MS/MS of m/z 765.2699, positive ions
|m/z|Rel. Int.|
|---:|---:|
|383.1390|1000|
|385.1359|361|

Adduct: [2M+H]+
Formula: C19H19ClN6O
Fragments: 383.1390 C19H20ClN6O+
Instrument: Bruker timsTOF Pro 2
Collision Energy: 20 eV
Ccs: 262.3
